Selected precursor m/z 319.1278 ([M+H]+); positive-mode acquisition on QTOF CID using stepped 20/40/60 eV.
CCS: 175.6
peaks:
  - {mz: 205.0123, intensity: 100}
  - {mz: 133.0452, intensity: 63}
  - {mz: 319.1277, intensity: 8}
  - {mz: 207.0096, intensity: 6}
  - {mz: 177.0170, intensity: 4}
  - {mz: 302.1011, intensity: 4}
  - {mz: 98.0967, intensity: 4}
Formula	C17H19FN2OS
Smiles	CC1CC(N)CCN1C(=O)c1ccc(-c2ccc(F)cc2)s1
